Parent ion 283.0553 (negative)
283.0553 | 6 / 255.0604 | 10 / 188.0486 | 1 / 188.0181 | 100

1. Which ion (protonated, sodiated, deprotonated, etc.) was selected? [M-H]-
2. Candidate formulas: C13H6F2N6 (+1.3 ppm), C12H13FN2O3S (-1.8 ppm), C6H12F4N2O6 (-2.0 ppm); 23 CHNOPSFCl formulas within 5 ppm
3. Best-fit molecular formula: C12H13FN2O3S
4. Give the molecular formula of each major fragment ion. 255.0604 C11H12FN2O2S-
5. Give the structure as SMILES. Cc1c(F)cccc1S(=O)(=O)NCCc1cnoc1
6. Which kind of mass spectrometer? Orbitrap ID-X
7. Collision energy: 15% (normalized)
